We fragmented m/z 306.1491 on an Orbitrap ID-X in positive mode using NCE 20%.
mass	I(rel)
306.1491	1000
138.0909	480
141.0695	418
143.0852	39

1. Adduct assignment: [M+H]+
2. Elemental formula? C20H19NO2
3. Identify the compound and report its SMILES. CCOc1ccc(NC(=O)Cc2cccc3ccccc23)cc1
